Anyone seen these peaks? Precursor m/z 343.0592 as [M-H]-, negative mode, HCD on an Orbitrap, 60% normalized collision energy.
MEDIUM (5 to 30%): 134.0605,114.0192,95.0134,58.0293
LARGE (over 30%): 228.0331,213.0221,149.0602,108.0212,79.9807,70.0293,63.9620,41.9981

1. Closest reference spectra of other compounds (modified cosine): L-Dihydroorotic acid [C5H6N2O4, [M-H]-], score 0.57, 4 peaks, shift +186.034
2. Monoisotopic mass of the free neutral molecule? 344.0678
3. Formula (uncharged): C13H16N2O7S
4. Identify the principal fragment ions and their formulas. 108.0212 C6H4O2-; 70.0293 C3H4NO-; 41.9981 CNO-
5. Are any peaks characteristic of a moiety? 41.9981 = cyanate
6. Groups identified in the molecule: carboxylic acid, amide, sulfonamide, benzene ring
7. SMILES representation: c1c(S(=O)(=O)NC(CC(N)=O)C(=O)O)ccc2c1OCCCO2
8. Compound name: (2S)-3-carbamoyl-2-(3,4-dihydro-2H-1,5-benzodioxepine-7-sulfonamido)propanoic acid
